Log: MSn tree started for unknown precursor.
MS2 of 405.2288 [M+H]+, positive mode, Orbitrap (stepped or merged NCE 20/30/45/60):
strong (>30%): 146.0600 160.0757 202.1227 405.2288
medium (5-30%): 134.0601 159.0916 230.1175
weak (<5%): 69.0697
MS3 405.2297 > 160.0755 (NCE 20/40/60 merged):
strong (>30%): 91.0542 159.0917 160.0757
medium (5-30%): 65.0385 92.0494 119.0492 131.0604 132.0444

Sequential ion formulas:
C24H29N4O2+ -(C14H19N3O)-> C10H10NO+
Based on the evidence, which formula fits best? C24H28N4O2
Assigned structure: CC(C)CC(C(=O)NCCCc1nc2ccccc2[nH]1)N1Cc2ccccc2C1=O
